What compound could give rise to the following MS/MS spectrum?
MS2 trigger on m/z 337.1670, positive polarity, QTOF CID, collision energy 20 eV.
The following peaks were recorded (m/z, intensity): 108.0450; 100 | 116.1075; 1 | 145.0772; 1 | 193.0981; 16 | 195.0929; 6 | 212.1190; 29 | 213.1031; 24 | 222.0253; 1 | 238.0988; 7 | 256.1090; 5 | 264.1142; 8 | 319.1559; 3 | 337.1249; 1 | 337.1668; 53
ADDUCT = [M+H]+
NEUTRAL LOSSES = H2O (water) to 319.1559
FORMULA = C19H20N4O2
SMILES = Cn1cccc1C(=O)NC1CCOC1c1ccnn1-c1ccccc1
